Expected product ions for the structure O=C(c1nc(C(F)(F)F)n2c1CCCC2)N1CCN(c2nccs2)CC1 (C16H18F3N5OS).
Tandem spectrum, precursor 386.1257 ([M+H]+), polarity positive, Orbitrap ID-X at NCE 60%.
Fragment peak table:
#1 94.065 Th, 7
#2 169.057 Th, 4
#3 172.037 Th, 4
#4 175.047 Th, 4
#5 189.063 Th, 15
#6 235.069 Th, 100
